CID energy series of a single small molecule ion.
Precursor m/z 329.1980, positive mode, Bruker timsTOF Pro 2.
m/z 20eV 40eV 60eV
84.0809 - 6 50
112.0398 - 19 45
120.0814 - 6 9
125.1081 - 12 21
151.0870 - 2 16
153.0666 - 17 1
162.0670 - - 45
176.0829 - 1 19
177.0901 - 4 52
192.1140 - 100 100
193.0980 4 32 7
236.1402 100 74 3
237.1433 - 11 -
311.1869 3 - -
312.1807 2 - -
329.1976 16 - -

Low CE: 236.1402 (C12H18N3O2+) most intense. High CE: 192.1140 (C10H14N3O+) most intense.
adduct: [M+H]+
formula: C18H24N4O2
smiles: Cc1nc(C(C)(C)C)[nH]c(=O)c1C(=O)NCCNc1ccccc1
